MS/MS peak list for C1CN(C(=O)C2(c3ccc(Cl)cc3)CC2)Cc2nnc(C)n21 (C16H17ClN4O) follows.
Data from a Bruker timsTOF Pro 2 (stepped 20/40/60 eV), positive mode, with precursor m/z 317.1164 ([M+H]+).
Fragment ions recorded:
> 30 % at m/z 317.1169 [C16H18ClN4O+] 151.0314 [C9H8Cl+] 116.0625 [C9H8+] 115.0547 [C9H7+].
≤ 5 % at m/z 149.0158 [C9H6Cl+].
CCS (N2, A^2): 168.5
